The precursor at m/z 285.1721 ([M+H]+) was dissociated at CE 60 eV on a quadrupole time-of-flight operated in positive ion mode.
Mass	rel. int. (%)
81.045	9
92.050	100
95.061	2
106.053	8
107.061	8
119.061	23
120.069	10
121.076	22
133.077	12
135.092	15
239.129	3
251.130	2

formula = C16H20N4O
smiles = Cc1cccnc1C(=O)N(C)CC1CCn2ccnc2C1
